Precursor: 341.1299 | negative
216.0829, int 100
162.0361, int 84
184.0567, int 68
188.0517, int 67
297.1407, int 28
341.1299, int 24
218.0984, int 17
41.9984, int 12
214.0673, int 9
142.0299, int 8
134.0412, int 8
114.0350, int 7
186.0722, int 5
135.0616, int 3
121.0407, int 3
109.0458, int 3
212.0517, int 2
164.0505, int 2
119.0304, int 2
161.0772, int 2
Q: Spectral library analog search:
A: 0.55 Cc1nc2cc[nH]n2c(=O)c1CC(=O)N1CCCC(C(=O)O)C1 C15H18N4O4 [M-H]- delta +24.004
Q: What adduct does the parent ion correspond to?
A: [M-H]-
Q: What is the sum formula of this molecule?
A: C19H19FN2O3
Q: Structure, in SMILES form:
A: O=C(O)c1cccc(C(=O)N2CCCCC2Cc2ccc(F)cc2)n1
Q: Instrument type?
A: Orbitrap ID-X, MSn scans merged into one pseudo-MS2
Q: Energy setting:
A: stepped or merged NCE 20/30/40/60
